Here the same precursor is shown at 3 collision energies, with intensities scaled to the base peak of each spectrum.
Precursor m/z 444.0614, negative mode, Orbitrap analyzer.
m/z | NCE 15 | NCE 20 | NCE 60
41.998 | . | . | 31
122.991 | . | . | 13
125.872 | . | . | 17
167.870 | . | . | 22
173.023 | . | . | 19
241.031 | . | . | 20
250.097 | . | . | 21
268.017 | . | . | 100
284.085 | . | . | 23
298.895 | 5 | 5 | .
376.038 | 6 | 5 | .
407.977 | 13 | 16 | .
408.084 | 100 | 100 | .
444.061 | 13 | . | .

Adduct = [M+Cl]-
Formula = C21H19N3O2S2
Name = N-(6-isopropyl-5-oxo-5,6-dihydropyrido[2,3-b][1,5]benzothiazepin-9-yl)-2-(3-thienyl)acetamide
Smiles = CC(C)N1C(=O)c2cccnc2Sc2cc(NC(=O)Cc3ccsc3)ccc21
